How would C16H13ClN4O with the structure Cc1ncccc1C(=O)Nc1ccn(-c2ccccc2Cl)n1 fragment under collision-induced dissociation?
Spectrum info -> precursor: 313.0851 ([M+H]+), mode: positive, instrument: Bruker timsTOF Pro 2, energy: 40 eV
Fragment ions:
high (over 30%) | 92.050 [C6H6N+] 94.066 [C6H8N+] 120.045 [C7H6NO+] 194.049 [C9H9ClN3+] 220.028 [C10H7ClN3O+] 295.075 [C16H12ClN4+]
mid (5 to 30%) | 117.058 131.061 142.053 [C9H6N2+] 159.080 177.022 [C9H6ClN2+] 218.049
low (up to 5%) | 152.027 153.023 313.086 [C16H14ClN4O+]
